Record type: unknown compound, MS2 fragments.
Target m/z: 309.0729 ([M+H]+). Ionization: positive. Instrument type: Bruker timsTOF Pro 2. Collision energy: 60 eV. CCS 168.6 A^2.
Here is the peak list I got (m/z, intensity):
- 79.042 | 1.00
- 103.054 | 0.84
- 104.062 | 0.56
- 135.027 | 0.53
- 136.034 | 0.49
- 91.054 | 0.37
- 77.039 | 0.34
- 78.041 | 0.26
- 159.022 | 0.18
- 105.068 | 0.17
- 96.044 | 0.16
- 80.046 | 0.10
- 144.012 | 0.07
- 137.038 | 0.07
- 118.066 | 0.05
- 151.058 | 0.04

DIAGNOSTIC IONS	91.054 = benzyl/tropylium, 77.039 = phenyl
FORMULA	C14H16N2O2S2
SMILES	CSCC(NS(=O)(=O)c1cccnc1)c1ccccc1
